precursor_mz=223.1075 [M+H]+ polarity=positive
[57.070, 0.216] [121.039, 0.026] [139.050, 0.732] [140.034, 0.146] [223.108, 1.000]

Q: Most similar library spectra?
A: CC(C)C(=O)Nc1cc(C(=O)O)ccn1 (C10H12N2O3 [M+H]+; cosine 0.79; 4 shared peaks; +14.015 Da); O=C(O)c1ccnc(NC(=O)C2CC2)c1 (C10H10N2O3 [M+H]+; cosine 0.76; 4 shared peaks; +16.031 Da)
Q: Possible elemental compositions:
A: C9H16F2N2S (0.0 ppm), C11H14N2O3 (-1.0 ppm), C6H15ClN6O (+2.9 ppm)
Q: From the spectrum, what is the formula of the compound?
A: C11H14N2O3
Q: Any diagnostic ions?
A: 57.070 = butyl cation
Q: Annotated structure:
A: CC(C)(C)C(=O)Nc1ccncc1C(=O)O
Q: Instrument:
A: Orbitrap ID-X
Q: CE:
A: NCE 20
